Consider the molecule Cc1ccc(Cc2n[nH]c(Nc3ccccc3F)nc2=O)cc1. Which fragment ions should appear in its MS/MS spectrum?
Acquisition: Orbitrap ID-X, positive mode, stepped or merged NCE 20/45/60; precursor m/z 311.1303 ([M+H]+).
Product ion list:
major	105.070 [C8H9+] 311.130 [C17H16FN4O+]
moderate	55.018 136.056 137.051 160.050 191.073 [C9H8FN4+] 219.068 [C10H8FN4O+]
